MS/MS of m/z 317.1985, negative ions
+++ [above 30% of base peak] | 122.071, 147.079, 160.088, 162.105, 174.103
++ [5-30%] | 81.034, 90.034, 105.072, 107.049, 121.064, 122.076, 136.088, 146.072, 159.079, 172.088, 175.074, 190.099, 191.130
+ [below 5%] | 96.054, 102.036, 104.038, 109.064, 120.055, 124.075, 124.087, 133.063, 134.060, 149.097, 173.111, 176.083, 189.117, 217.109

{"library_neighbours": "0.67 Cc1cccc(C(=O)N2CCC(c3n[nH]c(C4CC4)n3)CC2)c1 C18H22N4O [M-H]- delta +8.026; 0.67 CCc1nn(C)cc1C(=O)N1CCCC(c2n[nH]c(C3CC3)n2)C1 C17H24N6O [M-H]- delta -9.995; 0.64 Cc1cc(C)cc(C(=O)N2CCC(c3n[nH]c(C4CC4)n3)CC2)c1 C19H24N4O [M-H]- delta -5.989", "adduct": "[M-H]-", "neutral_mass": "318.2056", "formula": "C17H26N4O2", "fragments": "190.099 C10H12N3O-, 172.088 C10H10N3-, 162.105 C9H12N3-, 146.072 C8H8N3-, 136.088 C7H10N3-, 122.076 C8H10O-, 90.034 C6H4N-, 81.034 C5H5O-", "smiles": "CCc1nnc(C2CC(O)C(CNC(=O)C(C)=C3CCC3)C2)[nH]1", "instrument": "Bruker timsTOF Pro 2", "collision_energy": "60 eV", "ccs": "186.7"}
